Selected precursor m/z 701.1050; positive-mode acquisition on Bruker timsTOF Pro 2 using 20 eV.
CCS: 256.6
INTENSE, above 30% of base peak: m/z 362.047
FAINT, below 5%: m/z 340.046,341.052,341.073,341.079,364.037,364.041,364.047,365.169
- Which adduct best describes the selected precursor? [2M+Na]+
- Molecular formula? C15H14FNO5S
